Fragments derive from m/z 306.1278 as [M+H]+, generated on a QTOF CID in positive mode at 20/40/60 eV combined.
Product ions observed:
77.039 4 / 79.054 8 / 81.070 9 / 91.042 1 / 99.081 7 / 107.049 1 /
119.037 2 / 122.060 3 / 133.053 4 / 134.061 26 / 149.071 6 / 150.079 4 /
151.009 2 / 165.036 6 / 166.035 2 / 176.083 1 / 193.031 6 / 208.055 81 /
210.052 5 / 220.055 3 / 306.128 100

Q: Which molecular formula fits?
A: C15H19N3O2S
Q: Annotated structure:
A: COc1ccc(-c2nc(SCC3CCCCO3)n[nH]2)cc1
Q: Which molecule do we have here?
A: 5-(4-methoxyphenyl)-3-{[(oxan-2-yl)methyl]sulfanyl}-1H-1,2,4-triazole
